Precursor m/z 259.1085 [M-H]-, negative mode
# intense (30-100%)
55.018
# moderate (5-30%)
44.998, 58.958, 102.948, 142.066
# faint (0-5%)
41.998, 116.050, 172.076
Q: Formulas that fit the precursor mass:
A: C12H18F2N2S (-0.4 ppm), C14H16N2O3 (-1.2 ppm), C7H13FN8O2 (+4.7 ppm); 11 CHNOPSFCl formulas within 5 ppm
Q: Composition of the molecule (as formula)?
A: C14H16N2O3
Q: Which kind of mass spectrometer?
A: Orbitrap ID-X
Q: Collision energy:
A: NCE 60
